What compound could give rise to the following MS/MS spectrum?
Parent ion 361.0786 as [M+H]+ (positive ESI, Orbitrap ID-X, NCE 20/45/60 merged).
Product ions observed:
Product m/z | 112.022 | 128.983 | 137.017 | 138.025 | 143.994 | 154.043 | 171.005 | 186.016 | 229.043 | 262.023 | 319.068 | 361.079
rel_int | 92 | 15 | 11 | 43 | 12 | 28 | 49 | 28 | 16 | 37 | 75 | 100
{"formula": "C16H16N4O2S2", "smiles": "COc1ccccc1Nc1nc(-c2sc(NC(C)=O)nc2C)cs1"}
